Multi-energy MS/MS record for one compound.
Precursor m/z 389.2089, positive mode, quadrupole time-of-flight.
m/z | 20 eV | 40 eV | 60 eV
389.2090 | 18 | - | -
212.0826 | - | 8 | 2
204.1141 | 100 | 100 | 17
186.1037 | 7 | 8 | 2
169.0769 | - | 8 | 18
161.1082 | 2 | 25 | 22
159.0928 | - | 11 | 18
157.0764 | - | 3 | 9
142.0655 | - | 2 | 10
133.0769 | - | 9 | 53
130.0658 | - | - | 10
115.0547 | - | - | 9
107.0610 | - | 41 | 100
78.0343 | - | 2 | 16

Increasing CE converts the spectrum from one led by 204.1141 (C11H14N3O+) to one led by 107.0610 (C6H7N2+).
ADDUCT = [M+H]+
FRAGMENTS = 204.1141 C11H14N3O+, 169.0769 C11H9N2+, 161.1082 C10H13N2+, 159.0928 C10H11N2+, 142.0655 C10H8N+, 133.0769 C8H9N2+, 107.0610 C6H7N2+, 78.0343 C5H4N+
FORMULA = C22H24N6O
SMILES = O=C(NC1CCN(c2ccccn2)CC1)N1Cc2cnn(-c3ccccc3)c2C1
